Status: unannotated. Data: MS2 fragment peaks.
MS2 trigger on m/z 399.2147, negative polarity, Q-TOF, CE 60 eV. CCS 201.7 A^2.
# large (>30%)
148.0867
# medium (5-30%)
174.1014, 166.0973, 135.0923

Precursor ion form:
[M+HCOO]-
Neutral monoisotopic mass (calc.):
354.2168
Identify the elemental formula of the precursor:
C20H27N6O3-
What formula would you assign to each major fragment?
166.0973 C8H12N3O-, 148.0867 C8H10N3-, 135.0923 C8H11N2-
Propose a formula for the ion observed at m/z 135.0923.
C8H11N2-
What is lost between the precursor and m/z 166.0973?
C12H15N3O2
From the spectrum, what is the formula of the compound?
C19H26N6O
Calculate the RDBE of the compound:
10
Does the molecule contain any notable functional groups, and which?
lactam; pyrazole; pyrimidine
Propose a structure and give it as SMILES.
Cc1cc(NCC2CCC(=O)N(C)C2c2cnn(C)c2)nc(C2CC2)n1
